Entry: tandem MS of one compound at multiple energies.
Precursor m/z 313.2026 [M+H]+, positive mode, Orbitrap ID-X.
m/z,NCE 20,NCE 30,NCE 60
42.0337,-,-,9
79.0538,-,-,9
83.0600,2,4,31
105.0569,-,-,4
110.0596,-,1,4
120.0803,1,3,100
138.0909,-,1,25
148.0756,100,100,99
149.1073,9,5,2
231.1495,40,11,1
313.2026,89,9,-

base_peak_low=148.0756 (C9H10NO+); base_peak_high=120.0803 (C8H10N+)
Q: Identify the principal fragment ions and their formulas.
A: 231.1495 C14H19N2O+, 148.0756 C9H10NO+, 120.0803 C8H10N+, 83.0600 C4H7N2+
Q: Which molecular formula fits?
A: C18H24N4O
Q: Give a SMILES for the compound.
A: CN(C)c1cccc(C(=O)N2CCCCC2c2ccnn2C)c1
